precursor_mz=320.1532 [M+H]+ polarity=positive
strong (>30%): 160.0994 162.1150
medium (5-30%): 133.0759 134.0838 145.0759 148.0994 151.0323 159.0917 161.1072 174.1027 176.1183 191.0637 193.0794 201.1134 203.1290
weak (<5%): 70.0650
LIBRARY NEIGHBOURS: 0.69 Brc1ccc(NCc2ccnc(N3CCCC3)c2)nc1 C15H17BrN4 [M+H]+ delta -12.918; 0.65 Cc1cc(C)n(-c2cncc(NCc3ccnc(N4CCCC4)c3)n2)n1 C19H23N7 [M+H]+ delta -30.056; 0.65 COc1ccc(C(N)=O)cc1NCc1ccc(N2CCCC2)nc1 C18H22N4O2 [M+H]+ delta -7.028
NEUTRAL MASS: 319.1467
FORMULA: C15H21N5OS
RDBE: 8
GROUPS: methoxy; pyridine; pyrrolidine
SMILES: COC(C)c1nsc(NCc2ccnc(N3CCCC3)c2)n1
INSTRUMENT: Orbitrap ID-X
COLLISION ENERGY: 60% (normalized)
